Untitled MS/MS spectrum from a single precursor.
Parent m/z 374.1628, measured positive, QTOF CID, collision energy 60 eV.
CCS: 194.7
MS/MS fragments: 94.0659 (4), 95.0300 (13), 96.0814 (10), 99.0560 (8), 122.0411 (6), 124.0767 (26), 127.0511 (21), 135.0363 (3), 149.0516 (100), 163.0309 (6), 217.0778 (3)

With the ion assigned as [M+H]+, the free molecule has mass 374.1628 - 1.0073 = 373.1555.
Formula: C18H20FN5O3, +1.4 ppm, RDBE 11 (one of 72 candidates at 10 ppm).
Diagnostic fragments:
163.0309 C8H4FN2O+, loss of C10H17N3O2
149.0516 C8H6FN2+, loss of C10H15N3O3
99.0560 C4H7N2O+, loss of C14H14FN3O2
96.0814 C6H10N+, loss of C12H11FN4O3
95.0300 C6H4F+, loss of C12H17N5O3
Pretty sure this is 1-(2-{3-[3-(4-fluorophenyl)-1,2,4-oxadiazol-5-yl]piperidin-1-yl}acetyl)imidazolidin-2-one, C18H20FN5O3, SMILES O=C(CN1CCCC(c2nc(-c3ccc(F)cc3)no2)C1)N1CCNC1=O.
